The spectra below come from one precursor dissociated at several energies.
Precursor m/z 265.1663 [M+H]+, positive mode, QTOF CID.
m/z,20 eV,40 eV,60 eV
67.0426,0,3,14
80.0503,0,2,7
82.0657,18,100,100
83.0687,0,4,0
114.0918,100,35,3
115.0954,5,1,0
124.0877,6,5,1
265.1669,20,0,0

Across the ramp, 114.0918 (C6H12NO+) is the base peak at the low end and 82.0657 (C5H8N+) at the high end.
1. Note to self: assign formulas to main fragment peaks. 114.0918 C6H12NO+, 82.0657 C5H8N+, 67.0426 C4H5N+
2. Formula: C13H20N4O2
3. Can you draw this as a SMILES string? CCc1ncc(NC(=O)C2CC(OC)CN2C)cn1
4. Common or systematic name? (2S,4S)-N-(2-ethylpyrimidin-5-yl)-4-methoxy-1-methylpyrrolidine-2-carboxamide
